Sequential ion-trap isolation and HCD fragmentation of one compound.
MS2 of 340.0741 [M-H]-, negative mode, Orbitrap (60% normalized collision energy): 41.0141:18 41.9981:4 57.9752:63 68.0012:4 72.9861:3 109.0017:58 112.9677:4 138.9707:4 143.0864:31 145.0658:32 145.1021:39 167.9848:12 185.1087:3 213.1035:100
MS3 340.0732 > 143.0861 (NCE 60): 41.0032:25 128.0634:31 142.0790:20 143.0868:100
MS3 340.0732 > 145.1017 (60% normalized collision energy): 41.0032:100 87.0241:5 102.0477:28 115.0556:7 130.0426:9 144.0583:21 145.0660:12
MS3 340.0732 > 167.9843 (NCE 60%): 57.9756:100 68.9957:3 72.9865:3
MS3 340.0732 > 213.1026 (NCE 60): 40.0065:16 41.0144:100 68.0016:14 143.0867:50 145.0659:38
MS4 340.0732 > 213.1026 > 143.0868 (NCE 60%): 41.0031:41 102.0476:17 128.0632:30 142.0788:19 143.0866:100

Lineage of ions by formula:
C15H13F3N3OS- -(C4H2F3N3OS)-> C11H11-
C15H13F3N3OS- -(C4F3N3OS)-> C11H13-
C15H13F3N3OS- -(C12H12O)-> C3HF3N3S-
Formula	C15H14F3N3OS
Smiles	FC(F)(F)c1nnc(NC(=O)C2(c3cc(C)cc(C)c3)CC2)s1
